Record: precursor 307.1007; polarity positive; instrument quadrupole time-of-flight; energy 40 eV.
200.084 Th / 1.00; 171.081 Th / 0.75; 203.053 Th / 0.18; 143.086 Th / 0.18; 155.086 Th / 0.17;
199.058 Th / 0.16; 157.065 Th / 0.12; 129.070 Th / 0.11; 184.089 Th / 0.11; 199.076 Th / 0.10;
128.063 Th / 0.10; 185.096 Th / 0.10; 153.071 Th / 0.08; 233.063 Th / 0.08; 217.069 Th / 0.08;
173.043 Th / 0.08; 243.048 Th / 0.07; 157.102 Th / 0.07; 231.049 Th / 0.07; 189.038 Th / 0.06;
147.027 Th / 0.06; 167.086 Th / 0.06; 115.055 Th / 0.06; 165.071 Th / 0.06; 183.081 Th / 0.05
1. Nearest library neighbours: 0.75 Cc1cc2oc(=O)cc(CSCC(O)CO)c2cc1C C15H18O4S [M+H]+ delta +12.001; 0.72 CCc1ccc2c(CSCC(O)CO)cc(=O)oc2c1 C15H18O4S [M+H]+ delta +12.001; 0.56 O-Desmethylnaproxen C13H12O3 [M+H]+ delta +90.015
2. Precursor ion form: [M+H]+
3. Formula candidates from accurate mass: C16H18O4S (+2.8 ppm), C9H21ClFN2O4P (+7.4 ppm), C11H16F2N4O2S (-9.1 ppm), C7H17F2N4O5P (+9.7 ppm); 55 CHNOPSFCl formulas within 10 ppm
4. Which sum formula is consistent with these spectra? C16H18O4S
5. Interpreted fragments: 203.053 C12H11OS+, 200.084 C13H12O2+, 171.081 C12H11O+, 155.086 C12H11+, 143.086 C11H11+
6. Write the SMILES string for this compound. O=c1cc(CSCC(O)CO)c2cc3c(cc2o1)CCC3
